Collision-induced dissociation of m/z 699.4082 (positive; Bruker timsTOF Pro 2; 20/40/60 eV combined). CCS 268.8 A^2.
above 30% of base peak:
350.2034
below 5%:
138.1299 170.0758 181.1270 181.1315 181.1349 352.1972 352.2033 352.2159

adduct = [2M+Na]+
formula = C20H26N4O
smiles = CC(CC(=O)NCCc1nc2ccccc2n1C(C)C)n1cccc1
name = N-{2-[1-(propan-2-yl)-1H-1,3-benzodiazol-2-yl]ethyl}-3-(1H-pyrrol-1-yl)butanamide
